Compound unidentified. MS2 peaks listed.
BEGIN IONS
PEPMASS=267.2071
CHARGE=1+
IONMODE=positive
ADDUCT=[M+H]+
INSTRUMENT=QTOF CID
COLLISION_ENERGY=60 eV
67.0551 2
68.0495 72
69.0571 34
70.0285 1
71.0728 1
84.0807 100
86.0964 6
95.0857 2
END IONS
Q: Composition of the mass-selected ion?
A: C15H27N2O2+
Q: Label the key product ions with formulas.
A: 84.0807 C5H10N+, 69.0571 C4H7N+, 68.0495 C4H6N+
Q: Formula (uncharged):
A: C15H26N2O2
Q: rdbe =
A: 4
Q: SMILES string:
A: CN(C)C1(C(=O)N2CCOC3(CCCCC3)C2)CC1
Q: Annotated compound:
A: N,N-dimethyl-1-{1-oxa-4-azaspiro[5.5]undecane-4-carbonyl}cyclopropan-1-amine
